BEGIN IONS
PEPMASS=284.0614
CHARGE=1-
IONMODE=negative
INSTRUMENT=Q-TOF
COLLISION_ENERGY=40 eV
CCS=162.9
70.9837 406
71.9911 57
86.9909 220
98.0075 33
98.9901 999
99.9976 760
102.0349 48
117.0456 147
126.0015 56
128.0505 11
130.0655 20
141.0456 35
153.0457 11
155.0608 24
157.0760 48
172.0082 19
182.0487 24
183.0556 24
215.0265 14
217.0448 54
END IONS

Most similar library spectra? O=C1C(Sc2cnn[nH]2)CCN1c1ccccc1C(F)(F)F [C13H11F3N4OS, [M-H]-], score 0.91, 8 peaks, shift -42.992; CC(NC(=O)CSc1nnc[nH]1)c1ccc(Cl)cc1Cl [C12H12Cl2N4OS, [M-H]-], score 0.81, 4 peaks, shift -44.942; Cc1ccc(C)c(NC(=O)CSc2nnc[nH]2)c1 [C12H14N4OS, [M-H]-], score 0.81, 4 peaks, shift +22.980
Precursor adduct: [M-H]-
State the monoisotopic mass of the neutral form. 285.0684
What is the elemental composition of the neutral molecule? C13H11N5OS
Determine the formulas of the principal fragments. 217.0448 C11H9N2OS-; 117.0456 C7H5N2-; 99.9976 C2H2N3S-; 98.9901 C4H3OS-; 86.9909 C3H3OS-
Structure, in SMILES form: n1ncc(SC2CCN(c3ccc(C#N)cc3)C2=O)[nH]1
